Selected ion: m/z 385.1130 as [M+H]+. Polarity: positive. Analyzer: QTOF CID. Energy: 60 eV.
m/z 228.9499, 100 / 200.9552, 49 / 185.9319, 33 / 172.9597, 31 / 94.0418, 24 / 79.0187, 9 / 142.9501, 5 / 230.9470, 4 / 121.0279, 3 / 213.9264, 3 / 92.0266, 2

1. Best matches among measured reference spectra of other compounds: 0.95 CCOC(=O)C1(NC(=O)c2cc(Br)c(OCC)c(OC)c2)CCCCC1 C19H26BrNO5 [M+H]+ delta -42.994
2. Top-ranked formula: C17H25BrN2O3
3. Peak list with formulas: 228.9499 C8H6BrO3+; 200.9552 C7H6BrO2+; 172.9597 C6H6BrO+; 94.0418 C6H6O+; 79.0187 C5H3O+
4. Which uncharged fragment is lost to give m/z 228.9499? C9H20N2
5. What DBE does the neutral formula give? 6
6. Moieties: amide; methoxy; secondary amine; benzene ring; piperidine; aryl bromide
7. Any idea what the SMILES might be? CCCOc1c(Br)cc(C(=O)N2CCCC(NC)C2)cc1OC
